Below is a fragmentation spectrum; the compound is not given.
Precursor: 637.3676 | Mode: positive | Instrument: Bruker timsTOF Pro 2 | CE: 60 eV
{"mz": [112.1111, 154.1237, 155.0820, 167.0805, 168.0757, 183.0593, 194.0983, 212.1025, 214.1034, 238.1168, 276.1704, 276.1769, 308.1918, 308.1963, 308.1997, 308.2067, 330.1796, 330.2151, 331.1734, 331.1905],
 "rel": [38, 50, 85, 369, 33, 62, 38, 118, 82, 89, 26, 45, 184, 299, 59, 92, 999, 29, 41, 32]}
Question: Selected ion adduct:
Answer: [2M+Na]+
Question: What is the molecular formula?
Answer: C16H25N3O3
Question: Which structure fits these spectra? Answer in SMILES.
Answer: O=C(Cn1nc(C)c(C(=O)OC)c1C)N1C(C)CCCC1C
